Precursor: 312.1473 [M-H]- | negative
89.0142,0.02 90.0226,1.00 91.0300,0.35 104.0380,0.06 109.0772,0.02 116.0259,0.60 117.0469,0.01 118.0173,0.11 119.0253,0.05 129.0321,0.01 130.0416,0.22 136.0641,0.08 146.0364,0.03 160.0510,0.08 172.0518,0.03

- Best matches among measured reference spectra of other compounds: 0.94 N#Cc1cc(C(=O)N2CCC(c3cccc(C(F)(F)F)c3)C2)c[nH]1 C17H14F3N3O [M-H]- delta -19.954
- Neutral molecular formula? C16H19N5O2
- PRECURSOR_FORMULA: C16H18N5O2-
- Label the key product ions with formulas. 160.0510 C8H6N3O-; 130.0416 C7H4N3-; 116.0259 C6H2N3-; 91.0300 C5H3N2-; 90.0226 C5H2N2-
- SMILES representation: Cc1nn(C)c(C)c1C1COCCN1C(=O)c1c[nH]c(C#N)c1
- Instrument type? Bruker timsTOF Pro 2
- CE: 60 eV
- CCS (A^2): 178.1
